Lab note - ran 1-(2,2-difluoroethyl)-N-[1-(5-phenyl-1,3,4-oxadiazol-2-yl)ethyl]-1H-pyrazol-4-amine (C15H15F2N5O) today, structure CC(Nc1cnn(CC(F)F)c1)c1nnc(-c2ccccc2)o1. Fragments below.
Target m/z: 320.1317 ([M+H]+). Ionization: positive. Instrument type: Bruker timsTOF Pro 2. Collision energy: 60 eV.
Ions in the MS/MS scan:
174.084 36 C7H10F2N3+
127.067 34
122.072 42 C6H8N3+
105.034 90
92.031 32
83.061 50 C4H7N2+
82.053 43 C4H6N2+
77.039 100 C6H5+
CCS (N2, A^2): 180.9
